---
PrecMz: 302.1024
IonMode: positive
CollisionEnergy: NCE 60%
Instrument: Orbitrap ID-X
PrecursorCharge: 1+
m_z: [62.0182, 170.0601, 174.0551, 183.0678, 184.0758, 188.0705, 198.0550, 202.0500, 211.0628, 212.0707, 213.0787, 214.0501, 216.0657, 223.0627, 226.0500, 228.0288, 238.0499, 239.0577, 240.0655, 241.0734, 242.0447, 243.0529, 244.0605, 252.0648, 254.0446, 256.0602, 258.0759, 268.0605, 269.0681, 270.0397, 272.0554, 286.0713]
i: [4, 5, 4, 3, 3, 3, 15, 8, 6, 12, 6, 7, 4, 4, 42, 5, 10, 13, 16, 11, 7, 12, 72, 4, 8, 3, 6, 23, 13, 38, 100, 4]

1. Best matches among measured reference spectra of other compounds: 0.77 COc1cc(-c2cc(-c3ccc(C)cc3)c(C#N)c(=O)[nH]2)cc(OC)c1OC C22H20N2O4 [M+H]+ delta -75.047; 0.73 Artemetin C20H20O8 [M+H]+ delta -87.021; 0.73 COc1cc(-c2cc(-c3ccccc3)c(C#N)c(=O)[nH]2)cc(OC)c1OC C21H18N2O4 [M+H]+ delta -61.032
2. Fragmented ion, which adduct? [M+H]+
3. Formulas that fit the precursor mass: C16H15NO5 (+0.3 ppm), C7H17F2N7S2 (-1.2 ppm), C11H18F3NO3S (-2.7 ppm); 20 CHNOPSFCl formulas within 5 ppm
4. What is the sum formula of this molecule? C16H15NO5
5. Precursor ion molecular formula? C16H16NO5+
6. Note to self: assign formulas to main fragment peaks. 272.0554 C14H10NO5+; 269.0681 C15H11NO4+; 268.0605 C15H10NO4+; 244.0605 C13H10NO4+; 243.0529 C13H9NO4+; 240.0655 C14H10NO3+; 239.0577 C14H9NO3+; 226.0500 C13H8NO3+
7. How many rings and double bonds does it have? 10
8. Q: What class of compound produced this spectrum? Quinolines and derivatives / Benzoquinolines
9. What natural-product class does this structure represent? Alkaloids; Anthranilic acid alkaloids; Acridone alkaloids
10. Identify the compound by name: 1,5-dihydroxy-2,3-dimethoxy-10-methyl-9-acridone
11. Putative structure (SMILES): COc1cc2c(c(O)c1OC)c(=O)c1cccc(O)c1n2C
12. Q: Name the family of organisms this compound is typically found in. Rutaceae
